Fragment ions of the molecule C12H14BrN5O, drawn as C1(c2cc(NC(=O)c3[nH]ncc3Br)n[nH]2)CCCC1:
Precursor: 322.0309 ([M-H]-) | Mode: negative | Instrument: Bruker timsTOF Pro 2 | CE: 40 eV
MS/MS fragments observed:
(78.9200,12),(117.9296,5),(144.9408,32),(176.0830,100)
CCS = 169.9
